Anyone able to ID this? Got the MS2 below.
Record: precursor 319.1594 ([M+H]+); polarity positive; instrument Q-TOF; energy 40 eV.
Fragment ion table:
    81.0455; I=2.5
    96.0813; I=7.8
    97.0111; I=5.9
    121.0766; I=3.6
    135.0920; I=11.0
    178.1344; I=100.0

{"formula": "C16H22N4OS", "smiles": "C(=O)(NCc1cccs1)C(C)N1CCCC(c2ccn[nH]2)C1", "name": "2-[3-(1H-pyrazol-5-yl)piperidin-1-yl]-N-[(thiophen-2-yl)methyl]propanamide"}
